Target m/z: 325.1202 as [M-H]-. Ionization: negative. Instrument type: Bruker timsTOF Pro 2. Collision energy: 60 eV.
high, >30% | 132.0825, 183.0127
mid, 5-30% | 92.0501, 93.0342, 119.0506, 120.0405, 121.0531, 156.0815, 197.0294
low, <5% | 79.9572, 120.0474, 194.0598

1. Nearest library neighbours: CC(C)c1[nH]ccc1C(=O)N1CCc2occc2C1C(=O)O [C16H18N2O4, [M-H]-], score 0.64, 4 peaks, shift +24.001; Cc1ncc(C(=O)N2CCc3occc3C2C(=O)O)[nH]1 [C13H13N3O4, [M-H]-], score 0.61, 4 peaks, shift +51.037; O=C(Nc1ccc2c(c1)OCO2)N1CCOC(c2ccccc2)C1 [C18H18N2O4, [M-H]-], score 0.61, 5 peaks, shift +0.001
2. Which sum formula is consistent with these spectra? C18H18N2O4
3. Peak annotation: 132.0825 C9H10N-; 121.0531 C7H7NO-; 120.0474 C7H6NO-; 119.0506 C8H7O-; 93.0342 C6H5O-; 92.0501 C6H6N-
4. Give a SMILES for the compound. c1cc(C2CC2)nc(C)c1C(=O)N1CCc2occc2C1C(=O)O
